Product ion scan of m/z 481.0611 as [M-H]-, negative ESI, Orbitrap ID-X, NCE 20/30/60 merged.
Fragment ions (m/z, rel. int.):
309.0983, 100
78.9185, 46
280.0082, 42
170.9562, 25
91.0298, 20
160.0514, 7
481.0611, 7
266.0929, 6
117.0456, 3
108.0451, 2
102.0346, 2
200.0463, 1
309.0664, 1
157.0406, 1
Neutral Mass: 482.0702
Fragments: 309.0983 C16H13N4O3-; 280.0082 C11H11BrN3O-; 78.9185 Br-
Diagnostic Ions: 78.9185 = bromide
Formula: C21H19BrN6O3
Rdbe: 15
Class: Carboxylic acids and derivatives / Amino acids, peptides, and analogues
Smiles: NC(=O)c1nn(CC(=O)N2C(C(=O)Nc3cccc(Br)n3)CC3CC32)c2ccccc12
Name: Complement factor D-IN-1
